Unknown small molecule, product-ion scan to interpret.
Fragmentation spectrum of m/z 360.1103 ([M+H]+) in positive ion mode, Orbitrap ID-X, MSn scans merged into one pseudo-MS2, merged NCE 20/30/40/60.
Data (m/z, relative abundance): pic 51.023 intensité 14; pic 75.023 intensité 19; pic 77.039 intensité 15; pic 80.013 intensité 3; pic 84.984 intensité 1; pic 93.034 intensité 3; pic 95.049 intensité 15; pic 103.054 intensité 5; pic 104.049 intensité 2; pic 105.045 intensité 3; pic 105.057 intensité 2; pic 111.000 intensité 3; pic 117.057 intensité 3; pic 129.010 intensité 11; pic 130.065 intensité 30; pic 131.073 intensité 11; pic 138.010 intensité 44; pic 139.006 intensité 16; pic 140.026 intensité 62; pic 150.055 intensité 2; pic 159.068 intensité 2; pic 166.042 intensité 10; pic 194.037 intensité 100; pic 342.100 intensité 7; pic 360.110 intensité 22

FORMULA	C18H18ClN3O3
NAME	N-[1-(2-chlorophenyl)-2-oxopyrrolidin-3-yl]-4,5,6,7-tetrahydro-2,1-benzoxazole-3-carboxamide
SMILES	C1CCc2c(noc2C(=O)NC2CCN(c3ccccc3Cl)C2=O)C1
